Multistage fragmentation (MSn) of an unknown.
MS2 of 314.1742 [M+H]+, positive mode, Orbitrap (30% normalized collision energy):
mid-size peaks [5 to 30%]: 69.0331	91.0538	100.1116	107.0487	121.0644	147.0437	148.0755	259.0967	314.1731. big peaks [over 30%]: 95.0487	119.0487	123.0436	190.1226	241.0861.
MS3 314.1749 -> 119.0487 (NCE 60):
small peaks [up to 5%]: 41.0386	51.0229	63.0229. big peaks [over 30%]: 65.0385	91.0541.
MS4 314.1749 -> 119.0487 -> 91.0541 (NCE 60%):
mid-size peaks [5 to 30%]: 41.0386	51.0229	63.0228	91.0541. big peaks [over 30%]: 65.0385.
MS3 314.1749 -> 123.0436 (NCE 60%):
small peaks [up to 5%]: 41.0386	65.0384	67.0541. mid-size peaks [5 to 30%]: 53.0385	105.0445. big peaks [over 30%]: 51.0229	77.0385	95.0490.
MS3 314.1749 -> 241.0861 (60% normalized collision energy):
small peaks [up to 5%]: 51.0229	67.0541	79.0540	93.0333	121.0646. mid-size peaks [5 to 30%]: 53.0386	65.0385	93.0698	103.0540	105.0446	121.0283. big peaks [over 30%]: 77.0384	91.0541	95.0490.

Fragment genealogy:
C19H24NO3+ -(C11H17NO2)-> C8H7O+ -(CO)-> C7H7+
C19H24NO3+ -(C12H17NO)-> C7H7O2+
1. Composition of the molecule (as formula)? C19H23NO3
2. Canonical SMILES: COc1ccccc1OCCCC(=O)Nc1ccc(C)c(C)c1
